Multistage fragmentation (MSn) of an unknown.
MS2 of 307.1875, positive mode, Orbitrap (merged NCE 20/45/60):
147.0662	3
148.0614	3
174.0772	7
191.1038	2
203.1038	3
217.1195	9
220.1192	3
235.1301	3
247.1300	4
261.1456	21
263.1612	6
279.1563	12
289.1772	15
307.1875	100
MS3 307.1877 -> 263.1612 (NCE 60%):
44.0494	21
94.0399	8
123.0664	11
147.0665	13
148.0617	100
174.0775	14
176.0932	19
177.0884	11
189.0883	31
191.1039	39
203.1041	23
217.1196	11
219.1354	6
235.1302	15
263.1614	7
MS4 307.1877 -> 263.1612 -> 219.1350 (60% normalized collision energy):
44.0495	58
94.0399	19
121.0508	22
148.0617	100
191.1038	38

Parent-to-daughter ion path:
C14H23N6O2+ -(C2H4O)-> C12H19N6O+ -(C2H4O)-> C10H15N6+
ADDUCT	[M+H]+
FORMULA	C14H22N6O2
SMILES	CCN(CCO)c1nc(N2CCOCC2)c2cnn(C)c2n1
